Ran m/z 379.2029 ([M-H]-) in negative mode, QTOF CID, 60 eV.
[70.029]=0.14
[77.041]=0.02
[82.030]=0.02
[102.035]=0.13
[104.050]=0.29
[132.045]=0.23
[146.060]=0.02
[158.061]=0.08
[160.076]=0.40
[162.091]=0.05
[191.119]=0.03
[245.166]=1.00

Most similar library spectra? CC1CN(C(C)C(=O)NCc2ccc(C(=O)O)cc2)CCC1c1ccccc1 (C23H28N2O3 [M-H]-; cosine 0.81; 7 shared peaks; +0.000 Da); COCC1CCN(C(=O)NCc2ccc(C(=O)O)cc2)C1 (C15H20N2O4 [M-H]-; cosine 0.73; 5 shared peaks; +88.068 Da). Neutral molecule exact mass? 380.2100. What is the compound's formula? C23H28N2O3. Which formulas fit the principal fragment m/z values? 245.166 C15H21N2O-; 162.091 C10H12NO-; 160.076 C10H10NO-; 158.061 C10H8NO-; 132.045 C8H6NO-; 104.050 C7H6N-; 102.035 C7H4N-; 70.029 C3H4NO-. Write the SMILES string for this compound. CC(C(=O)NCc1ccc(C(=O)O)cc1)N1CCCC(C)(c2ccccc2)C1.
